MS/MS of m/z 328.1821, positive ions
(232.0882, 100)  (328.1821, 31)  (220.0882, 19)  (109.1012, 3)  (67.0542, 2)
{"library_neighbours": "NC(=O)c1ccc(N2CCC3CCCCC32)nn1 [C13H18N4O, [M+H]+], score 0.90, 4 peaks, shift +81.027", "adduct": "[M+H]+", "neutral_mass": "327.1747", "formula": "C19H22FN3O", "groups": "benzene ring; aryl fluoride", "smiles": "Cc1ccc(-n2ccnc(NCCC3=CCCCC3)c2=O)cc1F", "instrument": "Orbitrap ID-X", "collision_energy": "NCE 20"}
